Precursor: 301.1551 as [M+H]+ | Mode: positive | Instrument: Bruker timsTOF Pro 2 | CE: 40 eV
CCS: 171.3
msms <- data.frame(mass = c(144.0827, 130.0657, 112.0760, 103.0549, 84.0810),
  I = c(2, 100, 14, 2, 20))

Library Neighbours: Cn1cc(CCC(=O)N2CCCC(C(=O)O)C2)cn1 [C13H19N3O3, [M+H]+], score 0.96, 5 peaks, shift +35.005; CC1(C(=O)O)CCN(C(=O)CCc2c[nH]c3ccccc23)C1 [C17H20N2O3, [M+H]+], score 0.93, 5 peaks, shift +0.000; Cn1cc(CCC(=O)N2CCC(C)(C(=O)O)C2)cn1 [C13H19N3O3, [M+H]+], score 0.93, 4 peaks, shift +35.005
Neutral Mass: 300.1474
Formula: C17H20N2O3
Smiles: C1CN(C(=O)CCc2ccc3[nH]ccc3c2)CC1(C)C(=O)O
Name: 1-[3-(1H-indol-5-yl)propanoyl]-3-methylpyrrolidine-3-carboxylic acid
